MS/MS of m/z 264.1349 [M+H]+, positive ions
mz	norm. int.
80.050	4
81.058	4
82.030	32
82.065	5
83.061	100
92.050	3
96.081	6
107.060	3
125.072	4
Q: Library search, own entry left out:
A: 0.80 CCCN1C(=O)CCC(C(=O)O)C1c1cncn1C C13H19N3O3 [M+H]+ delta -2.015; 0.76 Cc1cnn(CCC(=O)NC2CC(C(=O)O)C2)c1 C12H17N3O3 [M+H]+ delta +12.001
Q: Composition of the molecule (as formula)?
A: C13H17N3O3
Q: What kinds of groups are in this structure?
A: carboxylic acid; lactam; imidazole
Q: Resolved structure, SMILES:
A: Cn1cncc1C1C(C(=O)O)CCC(=O)N1C1CC1
Q: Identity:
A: rac-(2R,3R)-1-cyclopropyl-2-(1-methyl-1H-imidazol-5-yl)-6-oxopiperidine-3-carboxylic acid
Q: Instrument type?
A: Bruker timsTOF Pro 2
Q: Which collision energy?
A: 60 eV
Q: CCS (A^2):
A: 160.6
